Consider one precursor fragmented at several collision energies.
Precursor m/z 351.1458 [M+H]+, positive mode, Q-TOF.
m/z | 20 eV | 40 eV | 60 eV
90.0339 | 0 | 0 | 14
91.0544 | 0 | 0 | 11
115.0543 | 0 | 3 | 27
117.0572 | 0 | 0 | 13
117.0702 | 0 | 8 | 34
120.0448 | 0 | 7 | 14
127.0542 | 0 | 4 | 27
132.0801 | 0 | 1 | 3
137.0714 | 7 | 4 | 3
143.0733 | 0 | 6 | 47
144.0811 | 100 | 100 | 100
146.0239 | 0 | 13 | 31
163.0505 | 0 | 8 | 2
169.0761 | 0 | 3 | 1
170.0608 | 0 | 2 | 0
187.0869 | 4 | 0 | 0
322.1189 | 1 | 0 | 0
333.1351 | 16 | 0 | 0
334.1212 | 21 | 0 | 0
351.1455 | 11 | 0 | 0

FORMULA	C19H18N4O3
SMILES	NC(=O)c1ccc(NC(=O)C(=O)NCCc2c[nH]c3ccccc23)cc1
